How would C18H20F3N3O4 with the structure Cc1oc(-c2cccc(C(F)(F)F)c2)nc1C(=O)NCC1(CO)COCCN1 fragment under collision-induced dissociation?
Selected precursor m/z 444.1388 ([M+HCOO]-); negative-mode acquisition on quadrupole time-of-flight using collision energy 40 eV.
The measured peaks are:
# 0-5%
206.0425 [C11H6F2NO-] 269.0539 [C12H8F3N2O2-] 356.1199
# 5-30%
84.0454 [C4H6NO-] 114.0555 [C5H8NO2-] 145.0267 171.0775 [C7H11N2O3-] 188.0325 268.0462 283.0709 [C13H10F3N2O2-]
# 30-100%
226.0482 398.1324 [C18H19F3N3O4-]
